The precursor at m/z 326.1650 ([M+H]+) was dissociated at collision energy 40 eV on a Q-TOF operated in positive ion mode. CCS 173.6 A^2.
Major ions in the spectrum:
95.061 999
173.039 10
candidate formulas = C14H23N5O2S (+1.5 ppm), C12H25FN3O4P (+3.2 ppm), C11H21F6N3O (-3.6 ppm), C19H20FN3O (-4.1 ppm), C12H22F3N5S (+9.0 ppm); 31 CHNOPSFCl formulas within 10 ppm
formula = C14H23N5O2S
groups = sulfonamide; imidazole; pyrazole
smiles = CCCN(Cc1cnn(C)c1)S(=O)(=O)c1cn(C(C)C)cn1
